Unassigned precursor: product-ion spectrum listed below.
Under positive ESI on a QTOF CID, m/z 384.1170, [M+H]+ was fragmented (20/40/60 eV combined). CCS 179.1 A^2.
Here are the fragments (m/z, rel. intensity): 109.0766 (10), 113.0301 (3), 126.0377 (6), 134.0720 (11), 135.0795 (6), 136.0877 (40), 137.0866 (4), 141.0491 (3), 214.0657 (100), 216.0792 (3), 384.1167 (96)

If [M+H]+ is correct, the neutral compound is 384.1170 - 1.0073 = 383.1097 Da.
10 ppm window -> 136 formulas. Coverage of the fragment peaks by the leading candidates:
C12H22FN5O4S2 0.0 ppm, 100%
C15H19ClFN7S +0.5 ppm, 100%
C12H14FN9O5 -1.2 ppm, 100%
C23H17N3OS +1.3 ppm, 100%
C15H21N5O3S2 +3.0 ppm, 100%
Both C15H21N5O3S2 and C12H14FN9O5 account for the product ions equally. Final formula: C15H21N5O3S2 (+3.0 ppm, RDBE 8).
Breaking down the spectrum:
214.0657 C8H12N3O2S+, loss of C7H10N2OS
136.0877 C7H10N3+, loss of C8H12N2O3S2
134.0720 C7H8N3+, loss of C8H14N2O3S2
126.0377 C6H8NS+, loss of C9H14N4O3S
109.0766 C6H9N2+, loss of C9H13N3O3S2
Cleaved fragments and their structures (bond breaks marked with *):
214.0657 *C1c2cnn(C)c2CCN1S(C)(=O)=O
136.0877 *C1c2cnn(C)c2CCN1*
134.0720 *C1c2cnn(C)c2CCN1*
126.0377 *CCc1cnc(C)s1
This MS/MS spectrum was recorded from Cc1ncc(CCNC(=O)C2c3cnn(C)c3CCN2S(C)(=O)=O)s1, which has the formula C15H21N5O3S2.
This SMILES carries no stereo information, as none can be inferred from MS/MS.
